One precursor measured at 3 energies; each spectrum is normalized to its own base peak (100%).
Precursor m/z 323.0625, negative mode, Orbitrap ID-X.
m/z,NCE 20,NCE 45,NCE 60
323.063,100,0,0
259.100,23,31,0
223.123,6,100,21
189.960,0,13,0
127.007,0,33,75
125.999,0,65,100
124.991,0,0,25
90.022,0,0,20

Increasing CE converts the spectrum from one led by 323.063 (C15H16ClN2O2S-) to one led by 125.999 (C5H3ClN2-).
Adduct	[M-H]-
Fragments	189.960 C5H3ClN2O2S-, 127.007 C5H4ClN2-, 125.999 C5H3ClN2-, 124.991 C5H2ClN2-, 90.022 C5H2N2-
Formula	C15H17ClN2O2S
Smiles	Cc1cc(C)c(C)c(S(=O)(=O)Nc2ccc(Cl)cn2)c1C
